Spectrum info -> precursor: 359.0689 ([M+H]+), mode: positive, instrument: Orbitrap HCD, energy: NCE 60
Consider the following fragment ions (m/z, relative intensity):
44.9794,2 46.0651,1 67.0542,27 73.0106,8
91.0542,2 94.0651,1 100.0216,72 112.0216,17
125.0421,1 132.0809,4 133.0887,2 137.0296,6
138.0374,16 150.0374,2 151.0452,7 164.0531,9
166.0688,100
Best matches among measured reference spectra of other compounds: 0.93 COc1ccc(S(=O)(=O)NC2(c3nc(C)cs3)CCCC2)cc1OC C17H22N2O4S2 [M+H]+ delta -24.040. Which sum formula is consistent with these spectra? C15H16F2N2O2S2. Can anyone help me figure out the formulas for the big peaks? 166.0688 C9H12NS+; 164.0531 C9H10NS+; 151.0452 C8H9NS+; 138.0374 C7H8NS+; 137.0296 C7H7NS+; 112.0216 C5H6NS+; 100.0216 C4H6NS+; 67.0542 C5H7+. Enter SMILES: O=S(=O)(NC1(c2nc(C)cs2)CCCC1)c1c(F)cccc1F.
